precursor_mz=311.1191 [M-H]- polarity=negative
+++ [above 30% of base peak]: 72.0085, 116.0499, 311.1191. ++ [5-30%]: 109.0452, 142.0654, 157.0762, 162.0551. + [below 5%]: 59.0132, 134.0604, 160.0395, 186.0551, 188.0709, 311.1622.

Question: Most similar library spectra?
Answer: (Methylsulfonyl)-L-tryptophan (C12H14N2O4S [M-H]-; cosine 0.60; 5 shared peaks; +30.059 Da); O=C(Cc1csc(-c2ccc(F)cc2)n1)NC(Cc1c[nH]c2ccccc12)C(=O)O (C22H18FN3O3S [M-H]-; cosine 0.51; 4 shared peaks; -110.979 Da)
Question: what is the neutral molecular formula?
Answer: C18H17FN2O2
Question: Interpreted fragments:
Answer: 116.0499 C8H6N-, 109.0452 C7H6F-, 72.0085 C2H2NO2-
Question: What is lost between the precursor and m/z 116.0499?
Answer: C10H10FNO2
Question: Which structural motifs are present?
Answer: carboxylic acid, secondary amine, benzene ring, indole, aryl fluoride
Question: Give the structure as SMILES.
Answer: C(c1c[nH]c2ccccc12)C(NCc1ccccc1F)C(=O)O
Question: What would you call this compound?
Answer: N-(2-fluorobenzyl)tryptophan
Question: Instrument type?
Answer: Orbitrap ID-X
Question: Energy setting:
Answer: NCE 30%
